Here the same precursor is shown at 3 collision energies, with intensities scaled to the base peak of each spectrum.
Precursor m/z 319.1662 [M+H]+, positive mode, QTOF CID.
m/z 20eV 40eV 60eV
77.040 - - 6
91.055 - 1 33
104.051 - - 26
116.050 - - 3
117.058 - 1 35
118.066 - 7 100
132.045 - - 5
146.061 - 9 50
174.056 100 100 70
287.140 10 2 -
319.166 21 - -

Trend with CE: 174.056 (C10H8NO2+) dominant early, 118.066 (C8H8N+) dominant late.
FORMULA	C17H22N2O4
SMILES	COCC1CC(OC)CN1C(=O)c1ccc2c(c1)CCC(=O)N2
